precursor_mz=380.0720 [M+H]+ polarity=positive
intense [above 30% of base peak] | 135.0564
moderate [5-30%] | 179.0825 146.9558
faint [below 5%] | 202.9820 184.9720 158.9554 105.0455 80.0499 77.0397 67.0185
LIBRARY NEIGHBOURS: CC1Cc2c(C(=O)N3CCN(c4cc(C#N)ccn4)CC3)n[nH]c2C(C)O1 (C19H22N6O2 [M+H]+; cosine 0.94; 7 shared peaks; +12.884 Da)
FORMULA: C15H18BrN5O2
FRAGMENTS: 179.0825 C9H11N2O2+, 158.9554 C4H4BrN2+, 146.9558 C3H4BrN2+, 135.0564 C7H7N2O+
SMILES: O1C(C)Cc2c(C(=O)N3CC(n4cc(Br)cn4)C3)n[nH]c2C1C
INSTRUMENT: Bruker timsTOF Pro 2
COLLISION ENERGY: 60 eV
CCS: 185.6
